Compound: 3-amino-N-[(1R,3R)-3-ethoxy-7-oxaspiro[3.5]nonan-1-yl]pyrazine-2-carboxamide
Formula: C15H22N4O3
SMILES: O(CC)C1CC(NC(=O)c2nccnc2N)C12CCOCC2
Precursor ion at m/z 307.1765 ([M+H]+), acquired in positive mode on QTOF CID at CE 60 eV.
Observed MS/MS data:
['67.029','4' '77.039','19' '79.054','10' '91.054','17' '93.070','6' '94.040','100' '95.086','2' '96.056','10' '122.036','5' '151.062','3']
